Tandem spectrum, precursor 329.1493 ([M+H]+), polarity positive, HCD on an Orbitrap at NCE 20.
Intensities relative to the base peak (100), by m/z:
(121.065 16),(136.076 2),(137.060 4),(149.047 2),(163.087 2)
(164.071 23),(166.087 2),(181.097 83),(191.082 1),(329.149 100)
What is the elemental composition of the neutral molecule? C18H20N2O4. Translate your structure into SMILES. COc1c(C=NNC(=O)Cc2ccc(OC)cc2)cccc1OC.
